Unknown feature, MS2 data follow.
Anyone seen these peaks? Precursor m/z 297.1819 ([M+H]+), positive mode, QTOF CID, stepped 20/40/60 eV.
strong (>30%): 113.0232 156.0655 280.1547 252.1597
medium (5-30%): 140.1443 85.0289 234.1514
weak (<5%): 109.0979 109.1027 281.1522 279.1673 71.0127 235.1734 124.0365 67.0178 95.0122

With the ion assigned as [M+H]+, the free molecule has mass 297.1819 - 1.0073 = 296.1746.
Formula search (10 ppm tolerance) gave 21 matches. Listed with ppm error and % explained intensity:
C15H24N2O4 +3.4 ppm, 98%
C13H26F2N2OS +4.2 ppm, 92%
C10H25ClN6O2 +6.3 ppm, 93%
We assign C15H24N2O4, which fits the MS/MS peaks best (+3.4 ppm; RDBE = 5).
Main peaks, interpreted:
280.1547 C15H22NO4+, loss of ammonia (H3N)
252.1597 C14H22NO3+, loss of formamide (or NH3 + CO) (CH3NO)
234.1514 C14H20NO2+, loss of CH5NO2
156.0655 C7H10NO3+, loss of C8H15NO
140.1443 C9H18N+, loss of C6H7NO4
113.0232 C5H5O3+, loss of C10H20N2O
85.0289 C4H5O2+, loss of C11H20N2O2
These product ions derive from NC(=O)CN(CCC1CCCCC1)C(=O)C1CC1C(=O)O, molecular formula C15H24N2O4.
